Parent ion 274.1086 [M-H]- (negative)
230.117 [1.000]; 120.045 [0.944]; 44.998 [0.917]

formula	C15H17NO4
fragments	120.045 C7H6NO-; 44.998 CHO2-
smiles	O=Cc1ccc(NC(C=CC=CCO)CC(=O)O)cc1
instrument	Orbitrap ID-X
collision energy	NCE 15/20/60 merged
